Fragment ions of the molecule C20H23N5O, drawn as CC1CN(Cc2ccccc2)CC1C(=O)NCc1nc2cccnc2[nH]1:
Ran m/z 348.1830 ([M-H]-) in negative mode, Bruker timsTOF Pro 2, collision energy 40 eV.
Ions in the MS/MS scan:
118.041	26
131.049	14
145.052	3
147.068	100
215.093	7
217.134	3
348.181	13
